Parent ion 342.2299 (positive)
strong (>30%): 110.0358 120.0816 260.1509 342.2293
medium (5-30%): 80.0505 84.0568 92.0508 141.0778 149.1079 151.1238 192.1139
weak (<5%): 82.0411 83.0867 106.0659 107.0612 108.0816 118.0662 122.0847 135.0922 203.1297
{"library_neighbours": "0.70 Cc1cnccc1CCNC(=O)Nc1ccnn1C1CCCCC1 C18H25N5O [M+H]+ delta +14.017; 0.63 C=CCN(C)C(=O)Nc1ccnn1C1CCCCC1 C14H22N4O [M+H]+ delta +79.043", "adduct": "[M+H]+", "neutral_mass": "341.2216", "candidate_formulas": "C16H28FN5O2 (-0.2 ppm), C19H27N5O (+3.1 ppm), C11H31N7O3S (+5.0 ppm); 16 CHNOPSFCl formulas within 10 ppm", "formula": "C19H27N5O", "fragments": "260.1509 C13H18N5O+; 192.1139 C10H14N3O+; 151.1238 C9H15N2+; 149.1079 C9H13N2+; 141.0778 C5H9N4O+; 120.0816 C8H10N+; 110.0358 C4H4N3O+; 92.0508 C6H6N+", "smiles": "CCC(c1ccncc1)N(C)C(=O)Nc1ccnn1C1CCCCC1", "name": "3-(1-cyclohexyl-1H-pyrazol-5-yl)-1-methyl-1-[1-(pyridin-4-yl)propyl]urea", "instrument": "Bruker timsTOF Pro 2", "collision_energy": "20/40/60 eV combined", "ccs": "181.8"}
